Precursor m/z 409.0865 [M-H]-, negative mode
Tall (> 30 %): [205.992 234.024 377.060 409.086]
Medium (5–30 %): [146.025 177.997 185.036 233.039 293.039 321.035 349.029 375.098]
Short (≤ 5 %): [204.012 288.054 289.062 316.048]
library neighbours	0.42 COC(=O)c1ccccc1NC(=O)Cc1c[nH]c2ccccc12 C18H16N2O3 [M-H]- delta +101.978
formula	C21H18N2O5S
fragments	377.060 C20H13N2O4S-, 349.029 C18H9N2O4S-, 321.035 C17H9N2O3S-, 293.039 C16H9N2O2S-, 233.039 C11H9N2O2S-, 204.012 C10H6NO2S-, 146.025 C8H4NO2-
smiles	COC(=O)Cc1ccccc1C(=O)Nc1nc(-c2ccc3c(c2)OCCO3)cs1
name	methyl 2-(2-{[4-(2,3-dihydro-1,4-benzodioxin-6-yl)-1,3-thiazol-2-yl]carbamoyl}phenyl)acetate
instrument	Bruker timsTOF Pro 2
collision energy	20/40/60 eV combined
ccs	203.4
